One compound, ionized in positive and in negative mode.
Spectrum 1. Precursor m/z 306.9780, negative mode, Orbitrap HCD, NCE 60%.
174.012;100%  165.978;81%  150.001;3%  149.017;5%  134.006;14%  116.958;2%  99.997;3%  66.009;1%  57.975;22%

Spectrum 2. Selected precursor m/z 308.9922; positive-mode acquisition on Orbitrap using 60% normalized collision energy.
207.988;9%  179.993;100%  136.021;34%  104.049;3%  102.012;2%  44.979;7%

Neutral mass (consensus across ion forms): 307.9853 from 306.9780 as [M-H]-; 307.9849 from 308.9922 as [M+H]+
Composition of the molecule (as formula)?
C11H8N4OS3
Formula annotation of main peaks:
from the [M-H]- precursor, 165.978 C7H4NS2-; 134.006 C7H4NS-; 57.975 CNS-
Tentative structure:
c12ccccc1nc(SCC(=O)Nc1nncs1)s2
